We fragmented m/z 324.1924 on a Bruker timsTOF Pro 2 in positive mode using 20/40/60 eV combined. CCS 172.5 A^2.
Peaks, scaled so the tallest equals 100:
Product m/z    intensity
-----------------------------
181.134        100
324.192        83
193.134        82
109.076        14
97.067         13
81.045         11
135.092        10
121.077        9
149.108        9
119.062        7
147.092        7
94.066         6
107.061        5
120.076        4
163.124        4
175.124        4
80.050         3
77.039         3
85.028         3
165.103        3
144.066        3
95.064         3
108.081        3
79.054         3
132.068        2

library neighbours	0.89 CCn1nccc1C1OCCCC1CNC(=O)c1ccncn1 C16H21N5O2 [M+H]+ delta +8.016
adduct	[M+H]+
neutral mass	323.1845
formula	C16H25N3O4
precursor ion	C16H26N3O4+
groups	amide, alcohol, pyrazole
smiles	OCC1(C(=O)NCC2CCCOC2c2ccnn2CC)COC1
